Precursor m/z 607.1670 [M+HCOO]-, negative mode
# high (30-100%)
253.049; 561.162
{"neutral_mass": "562.1686", "candidate_formulas": "C27H30O13 (+0.3 ppm), C21H31F4N2O9P (-2.7 ppm), C27H27ClN8O2S (+3.9 ppm), C19H34Cl2F5N4O3P (+4.0 ppm); 344 CHNOPSFCl formulas within 5 ppm", "formula": "C27H30O13", "rdbe": "13", "groups": "phenol; alcohol; glycoside; benzene ring", "smiles": "CC1OC(OC2C(Oc3cc(O)c4c(=O)cc(-c5ccccc5)oc4c3)OC(CO)C(O)C2O)C(O)C(O)C1O", "instrument": "Orbitrap ID-X", "collision_energy": "15% (normalized)"}
